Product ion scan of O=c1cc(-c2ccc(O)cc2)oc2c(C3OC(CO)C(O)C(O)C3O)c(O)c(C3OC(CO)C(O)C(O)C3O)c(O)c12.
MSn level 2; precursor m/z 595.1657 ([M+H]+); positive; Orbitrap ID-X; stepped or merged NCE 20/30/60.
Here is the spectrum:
295.061|915 [C17H11O5+],
307.061|489 [C18H11O5+],
321.076|423 [C19H13O5+],
325.071|786 [C18H13O6+],
379.082|686 [C21H15O7+],
409.093|450 [C22H17O8+],
427.103|397 [C22H19O9+],
457.113|999 [C23H21O10+]
